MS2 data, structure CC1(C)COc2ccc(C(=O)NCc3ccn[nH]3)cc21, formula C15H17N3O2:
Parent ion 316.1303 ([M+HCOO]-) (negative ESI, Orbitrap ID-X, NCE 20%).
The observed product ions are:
44.9977 , 89; 190.0867 , 10; 270.1241 , 100
